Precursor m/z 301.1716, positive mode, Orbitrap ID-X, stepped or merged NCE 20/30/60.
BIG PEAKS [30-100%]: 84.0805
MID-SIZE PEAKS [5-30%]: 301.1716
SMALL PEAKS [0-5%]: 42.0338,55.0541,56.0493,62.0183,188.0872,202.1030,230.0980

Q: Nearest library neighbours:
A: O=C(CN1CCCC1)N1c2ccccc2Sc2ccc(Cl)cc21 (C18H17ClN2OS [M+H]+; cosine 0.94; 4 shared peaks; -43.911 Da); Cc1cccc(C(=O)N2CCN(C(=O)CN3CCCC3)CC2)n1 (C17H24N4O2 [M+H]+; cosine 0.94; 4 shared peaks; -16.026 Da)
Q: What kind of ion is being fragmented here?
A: [M+H]+
Q: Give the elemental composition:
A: C18H21FN2O
Q: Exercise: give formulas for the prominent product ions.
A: 202.1030 C13H13FN+; 84.0805 C5H10N+; 42.0338 C2H4N+
Q: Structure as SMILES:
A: Cc1cc(C(=O)CN2CCCC2)c(C)n1-c1ccc(F)cc1
